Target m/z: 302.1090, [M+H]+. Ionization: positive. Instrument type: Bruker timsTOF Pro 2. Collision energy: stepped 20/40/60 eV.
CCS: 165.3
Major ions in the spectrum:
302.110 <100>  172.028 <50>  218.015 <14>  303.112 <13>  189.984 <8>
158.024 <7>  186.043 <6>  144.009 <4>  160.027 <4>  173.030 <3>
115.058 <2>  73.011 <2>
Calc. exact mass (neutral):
301.1016
Formula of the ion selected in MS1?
C13H21ClN3OS+
Fragment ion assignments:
218.015 C7H9ClN3OS+; 186.043 C7H9ClN3O+; 172.028 C6H7ClN3O+; 160.027 C5H7ClN3O+; 144.009 C5H5ClN2O+
Elemental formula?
C13H20ClN3OS
Sum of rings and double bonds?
5
Record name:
4-chloro-5-(2,2-diethylthiomorpholin-4-yl)-2-methyl-2,3-dihydropyridazin-3-one
Candidate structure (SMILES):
CCC1(CC)CN(c2cnn(C)c(=O)c2Cl)CCS1
